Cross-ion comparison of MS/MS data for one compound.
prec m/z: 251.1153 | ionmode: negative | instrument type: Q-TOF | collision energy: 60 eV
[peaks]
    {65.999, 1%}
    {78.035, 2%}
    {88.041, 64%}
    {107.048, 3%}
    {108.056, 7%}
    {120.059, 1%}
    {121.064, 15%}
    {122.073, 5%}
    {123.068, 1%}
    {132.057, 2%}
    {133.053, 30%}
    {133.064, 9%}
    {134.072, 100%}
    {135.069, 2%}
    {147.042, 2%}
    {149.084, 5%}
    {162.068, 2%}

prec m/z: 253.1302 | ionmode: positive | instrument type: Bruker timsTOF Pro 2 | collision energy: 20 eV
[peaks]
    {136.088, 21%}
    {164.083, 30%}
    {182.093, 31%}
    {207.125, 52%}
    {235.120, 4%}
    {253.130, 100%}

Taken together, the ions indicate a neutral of 252.1226 from 251.1153 as [M-H]-, 252.1229 from 253.1302 as [M+H]+.
What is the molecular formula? C11H16N4O3
For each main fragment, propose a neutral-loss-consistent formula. from the [M-H]- precursor, 134.072 C7H8N3-, 133.053 C6H5N4-, 122.073 C6H8N3-, 108.056 C5H6N3-, 88.041 C3H6NO2-
Structure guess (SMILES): CN(CC(=O)O)C(=O)Cc1nc(C2CC2)nn1C
Structure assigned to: 2-[2-(3-cyclopropyl-1-methyl-1H-1,2,4-triazol-5-yl)-N-methylacetamido]acetic acid
